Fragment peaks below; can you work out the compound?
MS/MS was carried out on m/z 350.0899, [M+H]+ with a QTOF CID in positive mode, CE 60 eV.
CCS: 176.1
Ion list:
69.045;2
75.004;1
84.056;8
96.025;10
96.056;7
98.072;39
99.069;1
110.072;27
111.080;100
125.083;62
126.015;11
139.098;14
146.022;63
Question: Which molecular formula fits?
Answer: C12H14F3N5O2S
Question: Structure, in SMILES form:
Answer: Cc1nnc(CN(C)S(=O)(=O)c2ccc(C(F)(F)F)nc2)n1C
